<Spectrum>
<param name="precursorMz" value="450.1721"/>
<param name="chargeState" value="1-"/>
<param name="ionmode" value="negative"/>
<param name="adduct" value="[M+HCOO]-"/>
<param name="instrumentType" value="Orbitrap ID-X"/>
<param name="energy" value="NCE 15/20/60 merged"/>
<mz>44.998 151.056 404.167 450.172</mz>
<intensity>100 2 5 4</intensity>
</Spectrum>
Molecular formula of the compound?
C22H25F2NO4
Molecular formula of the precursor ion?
C23H26F2NO6-
Chemotaxonomic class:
Benzopyrans / 1-benzopyrans
Best-matching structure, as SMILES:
OC(CNCC(O)C1CCc2cc(F)ccc2O1)C1CCc2cc(F)ccc2O1
Proper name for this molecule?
Levonebivolol
